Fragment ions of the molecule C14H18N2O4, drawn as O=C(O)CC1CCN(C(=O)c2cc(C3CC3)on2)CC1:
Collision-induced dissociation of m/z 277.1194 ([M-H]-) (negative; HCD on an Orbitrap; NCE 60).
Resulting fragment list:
high (over 30%):
108.0450
mid (5 to 30%):
65.9980 / 67.0184
low (up to 5%):
40.0188 / 41.0028 / 41.9980 / 55.0185 / 142.0868
